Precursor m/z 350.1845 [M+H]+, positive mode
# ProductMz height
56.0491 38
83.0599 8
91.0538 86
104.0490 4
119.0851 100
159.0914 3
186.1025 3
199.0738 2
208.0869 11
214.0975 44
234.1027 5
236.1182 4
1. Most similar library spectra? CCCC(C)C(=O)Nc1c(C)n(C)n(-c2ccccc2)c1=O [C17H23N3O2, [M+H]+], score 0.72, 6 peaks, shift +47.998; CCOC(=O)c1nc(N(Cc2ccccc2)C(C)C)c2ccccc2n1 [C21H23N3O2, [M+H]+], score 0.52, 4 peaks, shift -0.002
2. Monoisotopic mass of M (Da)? 349.1790
3. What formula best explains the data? C21H23N3O2
4. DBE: 12
5. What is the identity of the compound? N-(1,5-dimethyl-3-oxo-2-phenyl-2,3-dihydro-1H-pyrazol-4-yl)-2-methyl-2-phenylpropanamide
6. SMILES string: Cc1c(NC(=O)C(C)(C)c2ccccc2)c(=O)n(-c2ccccc2)n1C
7. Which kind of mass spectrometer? Orbitrap ID-X
8. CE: NCE 60%
